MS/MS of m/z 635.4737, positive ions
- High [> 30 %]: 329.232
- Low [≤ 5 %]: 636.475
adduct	[2M+Na]+
neutral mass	306.2420
formula	C17H30N4O
precursor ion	C34H60N8NaO2+
fragments	329.232 C17H30N4NaO+
instrument	Bruker timsTOF Pro 2
collision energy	20 eV
ccs	265.0
